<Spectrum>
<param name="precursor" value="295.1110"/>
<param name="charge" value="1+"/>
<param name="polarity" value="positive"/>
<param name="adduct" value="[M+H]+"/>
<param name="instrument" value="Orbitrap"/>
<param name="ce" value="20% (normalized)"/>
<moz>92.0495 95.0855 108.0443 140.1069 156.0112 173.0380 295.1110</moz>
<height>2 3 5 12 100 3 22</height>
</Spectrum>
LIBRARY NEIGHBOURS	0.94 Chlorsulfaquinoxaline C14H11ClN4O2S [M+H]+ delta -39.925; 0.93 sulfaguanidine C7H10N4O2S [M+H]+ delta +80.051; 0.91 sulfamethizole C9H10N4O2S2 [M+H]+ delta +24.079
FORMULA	C14H18N2O3S
FRAGMENTS	156.0112 C6H6NO2S+; 140.1069 C8H14NO+; 108.0443 C6H6NO+
SMILES	O=C(NS(=O)(=O)Cc1cccnc1)C1CCC2CC2C1
